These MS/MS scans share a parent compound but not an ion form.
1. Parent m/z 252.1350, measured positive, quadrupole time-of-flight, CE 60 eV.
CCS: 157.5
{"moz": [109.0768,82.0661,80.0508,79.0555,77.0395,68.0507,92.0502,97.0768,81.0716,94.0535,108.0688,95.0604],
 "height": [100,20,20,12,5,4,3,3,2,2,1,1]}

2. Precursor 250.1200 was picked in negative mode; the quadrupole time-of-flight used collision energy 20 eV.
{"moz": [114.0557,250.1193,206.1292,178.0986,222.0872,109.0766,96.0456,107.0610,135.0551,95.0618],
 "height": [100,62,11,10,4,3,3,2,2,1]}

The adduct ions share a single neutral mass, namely 251.1277 from 252.1350 as [M+H]+, 251.1273 from 250.1200 as [M-H]-.
Formula: C12H17N3O3
Fragments: from the [M-H]- precursor, 222.0872 C10H12N3O3-; 206.1292 C11H16N3O-; 178.0986 C9H12N3O-; 114.0557 C5H8NO2-
Smiles: Cc1cc(C)n(CC(=O)NC2(C(=O)O)CCC2)n1
